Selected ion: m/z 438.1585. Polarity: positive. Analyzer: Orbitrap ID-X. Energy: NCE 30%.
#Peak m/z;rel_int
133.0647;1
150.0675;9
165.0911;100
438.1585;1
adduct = [M+H]+
formula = C22H20FN5O4
precursor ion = C22H21FN5O4+
groups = methoxy; benzene ring; pyrimidine; aryl fluoride
smiles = COc1ccc(CCNc2ncc3c(=O)n(-c4cccc(F)c4)c(=O)[nH]c3n2)cc1OC
